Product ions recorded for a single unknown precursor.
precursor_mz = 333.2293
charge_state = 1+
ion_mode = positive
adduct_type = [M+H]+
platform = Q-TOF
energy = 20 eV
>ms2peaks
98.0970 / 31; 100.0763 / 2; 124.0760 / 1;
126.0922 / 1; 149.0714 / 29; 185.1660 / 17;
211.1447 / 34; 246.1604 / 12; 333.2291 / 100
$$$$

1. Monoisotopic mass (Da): 332.2212
2. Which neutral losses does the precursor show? C4H9NO (morpholine) to 246.1604
3. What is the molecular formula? C18H28N4O2
4. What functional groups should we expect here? tertiary amine, urea, pyridine, piperidine, morpholine
5. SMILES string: Cc1cncc(CNC(=O)N2CCC(CN3CCOCC3)CC2)c1
